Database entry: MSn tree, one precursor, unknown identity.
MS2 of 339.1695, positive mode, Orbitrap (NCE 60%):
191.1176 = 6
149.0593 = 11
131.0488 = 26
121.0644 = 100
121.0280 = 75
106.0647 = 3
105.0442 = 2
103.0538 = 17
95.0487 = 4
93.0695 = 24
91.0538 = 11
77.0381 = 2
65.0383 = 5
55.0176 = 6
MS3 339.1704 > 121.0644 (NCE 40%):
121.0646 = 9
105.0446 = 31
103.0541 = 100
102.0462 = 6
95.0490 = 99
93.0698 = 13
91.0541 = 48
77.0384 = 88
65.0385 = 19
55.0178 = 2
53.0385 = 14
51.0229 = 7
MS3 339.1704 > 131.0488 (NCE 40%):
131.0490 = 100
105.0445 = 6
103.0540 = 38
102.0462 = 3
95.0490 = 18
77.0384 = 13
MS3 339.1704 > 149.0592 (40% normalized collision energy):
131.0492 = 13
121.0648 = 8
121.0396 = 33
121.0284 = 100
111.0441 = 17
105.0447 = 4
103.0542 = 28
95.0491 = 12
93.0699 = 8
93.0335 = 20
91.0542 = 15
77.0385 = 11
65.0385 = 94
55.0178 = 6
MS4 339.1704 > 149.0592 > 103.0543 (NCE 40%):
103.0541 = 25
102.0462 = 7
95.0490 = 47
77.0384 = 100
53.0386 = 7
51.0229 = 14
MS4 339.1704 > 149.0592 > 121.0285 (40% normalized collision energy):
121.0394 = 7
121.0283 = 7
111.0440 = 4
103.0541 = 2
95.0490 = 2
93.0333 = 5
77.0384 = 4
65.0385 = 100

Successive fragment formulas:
C20H23N2O3+ -(C12H14N2O2)-> C8H9O+
C20H23N2O3+ -(C11H16N2O2)-> C9H7O+
C20H23N2O3+ -(C11H14N2O)-> C9H9O2+ -(CH2O2)-> C8H7+
C20H23N2O3+ -(C11H14N2O)-> C9H9O2+ -(C2H4)-> C7H5O2+
{"adduct": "[M+H]+", "formula": "C20H22N2O3", "smiles": "CCOc1ccccc1C(=O)Nc1ccc(C)c(N2CCCC2=O)c1"}
